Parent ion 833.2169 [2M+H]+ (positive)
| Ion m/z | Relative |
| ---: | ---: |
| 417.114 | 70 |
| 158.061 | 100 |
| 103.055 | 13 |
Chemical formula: C20H20N2O6S. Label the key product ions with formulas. 158.061 C10H8NO+. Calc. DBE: 12. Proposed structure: COc1ccc(C(=O)OCc2ncc(-c3ccccc3)o2)cc1S(=O)(=O)N(C)C. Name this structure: (5-phenyl-1,3-oxazol-2-yl)methyl 3-(dimethylsulfamoyl)-4-methoxybenzoate. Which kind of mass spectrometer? Bruker timsTOF Pro 2. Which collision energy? stepped 20/40/60 eV. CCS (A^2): 271.5.
